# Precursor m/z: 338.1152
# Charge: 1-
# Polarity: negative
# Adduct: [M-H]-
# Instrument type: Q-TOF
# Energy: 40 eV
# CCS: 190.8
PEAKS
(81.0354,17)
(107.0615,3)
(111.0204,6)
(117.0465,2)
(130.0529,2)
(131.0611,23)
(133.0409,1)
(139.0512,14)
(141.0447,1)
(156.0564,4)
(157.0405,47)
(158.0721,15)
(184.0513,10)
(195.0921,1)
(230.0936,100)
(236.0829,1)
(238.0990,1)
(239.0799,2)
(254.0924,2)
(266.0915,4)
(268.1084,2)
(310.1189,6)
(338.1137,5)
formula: C18H17N3O4
smiles: CCOC(=O)c1ccn(-c2cccc(NC(=O)c3ccoc3C)c2)n1
